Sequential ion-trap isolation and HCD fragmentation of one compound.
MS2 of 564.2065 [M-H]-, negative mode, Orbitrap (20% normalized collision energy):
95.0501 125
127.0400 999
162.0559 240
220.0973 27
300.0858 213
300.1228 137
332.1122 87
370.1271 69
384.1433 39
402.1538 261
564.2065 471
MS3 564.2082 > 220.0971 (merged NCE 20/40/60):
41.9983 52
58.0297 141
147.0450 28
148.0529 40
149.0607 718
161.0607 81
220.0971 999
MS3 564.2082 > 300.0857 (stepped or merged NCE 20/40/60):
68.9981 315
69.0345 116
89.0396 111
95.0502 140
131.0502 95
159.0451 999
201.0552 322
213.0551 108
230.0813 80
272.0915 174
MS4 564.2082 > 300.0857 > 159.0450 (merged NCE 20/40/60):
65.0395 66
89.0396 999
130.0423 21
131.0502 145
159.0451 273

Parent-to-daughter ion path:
C27H34NO12- -(C15H20O9)-> C12H14NO3-
C27H34NO12- -(C14H18NO4)-> C13H16O8- -(C3H9O6)-> C10H7O2-
{"formula": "C27H35NO12", "class": "Terpene glycosides", "np_class": "Alkaloids > Tyrosine alkaloids > Terpenoid tetrahydroisoquinoline alkaloids", "name": "Ipecoside", "smiles": "C=CC1C(OC2OC(CO)C(O)C(O)C2O)OC=C(C(=O)OC)C1CC1c2cc(O)c(O)cc2CCN1C(C)=O", "main_genus": "Carapichea"}
